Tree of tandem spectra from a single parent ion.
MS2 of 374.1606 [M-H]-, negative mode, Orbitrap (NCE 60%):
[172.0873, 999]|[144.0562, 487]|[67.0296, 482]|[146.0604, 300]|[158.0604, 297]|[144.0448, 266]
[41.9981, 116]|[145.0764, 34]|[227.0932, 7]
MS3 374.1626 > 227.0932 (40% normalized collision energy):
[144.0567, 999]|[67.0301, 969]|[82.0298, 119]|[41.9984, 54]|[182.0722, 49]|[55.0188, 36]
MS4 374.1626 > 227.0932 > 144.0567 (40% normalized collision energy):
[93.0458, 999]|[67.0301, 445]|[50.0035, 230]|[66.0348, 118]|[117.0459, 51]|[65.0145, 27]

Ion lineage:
C21H20N5O2- -(C9H9NO)-> C12H11N4O- -(C4H5NO)-> C8H6N3-
FORMULA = C21H21N5O2
SMILES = O=C(CCC1Cc2ccccc2NC1=O)NCc1ccc(-n2ccnc2)nc1
